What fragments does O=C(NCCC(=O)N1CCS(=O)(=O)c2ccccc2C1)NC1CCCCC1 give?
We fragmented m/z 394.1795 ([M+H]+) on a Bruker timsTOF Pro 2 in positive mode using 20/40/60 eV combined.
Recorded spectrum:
91.055 Th, 2 [C7H7+] | 155.017 Th, 3 [C7H7O2S+] | 169.031 Th, 4 [C8H9O2S+] | 198.059 Th, 76 [C9H12NO2S+] | 240.069 Th, 10 [C11H14NO3S+] | 252.069 Th, 10 [C12H14NO3S+] | 269.096 Th, 100 [C12H17N2O3S+] | 295.075 Th, 6 [C13H15N2O4S+] |
394.179 Th, 3 [C19H28N3O4S+]
CCS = 267.6
